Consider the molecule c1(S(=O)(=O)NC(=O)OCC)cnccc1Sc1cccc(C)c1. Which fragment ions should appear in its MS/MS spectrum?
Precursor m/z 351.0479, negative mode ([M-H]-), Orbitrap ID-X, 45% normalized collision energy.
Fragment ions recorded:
strong (>30%): 123.0267 [C7H7S-]
medium (5-30%): 41.9980 [CNO-] 108.9985 [C5H3NS-] 124.9933 [C5H3NOS-] 172.9602 [C5H3NO2S2-] 198.0373 [C12H8NS-] 198.9809 [C6H3N2O4S-] 216.0479 305.0051 [C13H9N2O3S2-]
weak (<5%): 279.0258 [C12H11N2O2S2-]
